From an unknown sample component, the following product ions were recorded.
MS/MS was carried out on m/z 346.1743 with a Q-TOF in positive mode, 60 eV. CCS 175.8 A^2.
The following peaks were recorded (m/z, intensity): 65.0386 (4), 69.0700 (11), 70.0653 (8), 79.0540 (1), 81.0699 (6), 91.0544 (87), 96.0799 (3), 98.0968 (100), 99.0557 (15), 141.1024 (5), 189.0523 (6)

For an [M+H]+ ion, the uncharged species has mass 346.1743 - 1.0073 = 345.1670 Da.
Elemental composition C16H22F3N3O2 (+1.8 ppm, RDBE 6), picked from 48 formulas within 10 ppm.
Fragments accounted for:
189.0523 C9H8F3O+, loss of C7H15N3O
141.1024 C7H13N2O+, loss of C9H10F3NO
99.0557 C4H7N2O+, loss of C12H16F3NO
98.0968 C6H12N+, loss of C10H11F3N2O2
91.0544 C7H7+, loss of C9H16F3N3O2; benzyl/tropylium
81.0699 C6H9+, loss of C10H14F3N3O2
70.0653 C4H8N+, loss of C12H15F3N2O2
69.0700 C5H9+, loss of C11H14F3N3O2
65.0386 C5H5+, loss of C11H18F3N3O2
Fragment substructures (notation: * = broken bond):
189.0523 *Cc1ccccc1OCC(F)(F)F
141.1024 *C(=O)NC1CCNC(C)C1
98.0968 *C1CCNC(C)C1
91.0544 *Cc1ccccc1*
Solution: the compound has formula C16H22F3N3O2 and SMILES CC1CC(NC(=O)NCc2ccccc2OCC(F)(F)F)CCN1.
